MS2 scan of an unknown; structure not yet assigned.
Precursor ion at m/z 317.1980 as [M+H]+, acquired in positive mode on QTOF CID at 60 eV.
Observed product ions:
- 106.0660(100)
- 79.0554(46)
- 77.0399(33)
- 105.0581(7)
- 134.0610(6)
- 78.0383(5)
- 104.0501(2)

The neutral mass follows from [M+H]+ as 317.1980 - 1.0073 = 316.1907 Da.
Of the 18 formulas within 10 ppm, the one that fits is C17H24N4O2 (+2.5 ppm, RDBE 8).
Going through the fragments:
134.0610 C8H8NO+, loss of C9H17N3O
106.0660 C7H8N+, loss of C10H17N3O2
105.0581 C7H7N+, loss of C10H18N3O2
79.0554 C6H7+, loss of C11H18N4O2
77.0399 C6H5+, loss of C11H20N4O2
Top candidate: (3aR,7aS)-5-(2-cyclopropyl-1H-pyrrole-3-carbonyl)-1-(propan-2-yl)-octahydro-1H-imidazo[4,5-c]pyridin-2-one, C17H24N4O2, SMILES CC(C)N1C(=O)NC2CN(C(=O)c3cc[nH]c3C3CC3)CCC21
